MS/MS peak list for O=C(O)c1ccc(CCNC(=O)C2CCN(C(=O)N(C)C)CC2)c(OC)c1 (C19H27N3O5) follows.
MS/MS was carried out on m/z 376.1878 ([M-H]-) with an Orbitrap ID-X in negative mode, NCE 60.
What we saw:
mzs = np.array([41.9979,106.0415,110.0602,118.0653,119.0495,125.0717,150.0309,177.0783])
intensities = np.array([0.39,1.00,0.20,0.11,0.05,0.06,0.09,0.08])
annotation = ["CNO-","","C6H8NO-","C8H8N-","C8H7O-","","",""]
